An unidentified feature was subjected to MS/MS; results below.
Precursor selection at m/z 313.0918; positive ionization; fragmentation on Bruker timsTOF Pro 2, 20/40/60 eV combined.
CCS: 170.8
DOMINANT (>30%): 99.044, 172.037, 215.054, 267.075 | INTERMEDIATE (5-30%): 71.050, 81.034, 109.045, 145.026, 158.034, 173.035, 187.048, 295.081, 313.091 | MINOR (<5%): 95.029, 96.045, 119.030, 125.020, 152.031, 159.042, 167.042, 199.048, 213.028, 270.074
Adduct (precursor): [M+H]+
neutral_monoisotopic_mass: 312.0834
Q: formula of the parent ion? C13H12F3N4O2+
Label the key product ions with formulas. 295.081 C13H10F3N4O+; 215.054 C8H6F3N4+; 145.026 C7H4F3+; 99.044 C5H7O2+; 71.050 C4H7O+
Assign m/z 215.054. C8H6F3N4+
Neutral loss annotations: H2O (water) to 295.081
State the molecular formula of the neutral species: C13H11F3N4O2
Number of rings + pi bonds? 9
Notes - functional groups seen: carboxylic acid, benzene ring, trifluoromethyl
SMILES: c1(-c2cccc(C(F)(F)F)c2)nnn(C(C(=O)O)C2CC2)n1
Proposed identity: 2-cyclopropyl-2-{5-[3-(trifluoromethyl)phenyl]-2H-1,2,3,4-tetrazol-2-yl}acetic acid
